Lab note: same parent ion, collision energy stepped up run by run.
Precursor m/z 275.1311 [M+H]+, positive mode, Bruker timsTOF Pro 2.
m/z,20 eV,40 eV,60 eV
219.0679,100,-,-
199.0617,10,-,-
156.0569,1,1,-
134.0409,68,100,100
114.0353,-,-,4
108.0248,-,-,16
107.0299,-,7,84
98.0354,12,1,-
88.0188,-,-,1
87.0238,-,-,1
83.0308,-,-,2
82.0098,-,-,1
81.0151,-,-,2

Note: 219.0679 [C10H8FN4O+] is the top peak at low CE, replaced by 134.0409 [C8H5FN+] once the energy is high.
Question: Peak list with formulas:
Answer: 219.0679 C10H8FN4O+; 199.0617 C10H7N4O+; 134.0409 C8H5FN+; 107.0299 C7H4F+; 98.0354 C3H4N3O+
Question: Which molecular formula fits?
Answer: C14H15FN4O
Question: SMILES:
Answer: CC(C)(C)n1ncn(Cc2ccc(F)c(C#N)c2)c1=O
